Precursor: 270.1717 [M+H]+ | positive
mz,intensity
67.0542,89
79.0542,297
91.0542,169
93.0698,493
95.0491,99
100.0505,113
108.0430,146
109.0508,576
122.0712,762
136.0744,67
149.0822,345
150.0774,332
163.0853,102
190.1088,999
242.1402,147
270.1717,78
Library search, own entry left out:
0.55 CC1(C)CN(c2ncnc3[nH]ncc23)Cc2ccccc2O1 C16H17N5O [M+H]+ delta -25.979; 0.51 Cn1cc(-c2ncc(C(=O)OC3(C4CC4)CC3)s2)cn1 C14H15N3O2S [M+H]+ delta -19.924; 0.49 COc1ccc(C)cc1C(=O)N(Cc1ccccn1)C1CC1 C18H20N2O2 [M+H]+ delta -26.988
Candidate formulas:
C15H19N5 (+1.4 ppm), C11H24FNO5 (+2.1 ppm), C12H20FN5O (-2.8 ppm), C7H23N7O2S (+3.8 ppm)
MolecularFormula:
C15H19N5
What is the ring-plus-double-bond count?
9
Can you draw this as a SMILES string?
C1CC2C=CC1CC2CNc1cc2nncn2c(C)n1
Instrument:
Orbitrap ID-X
Energy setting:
NCE 60
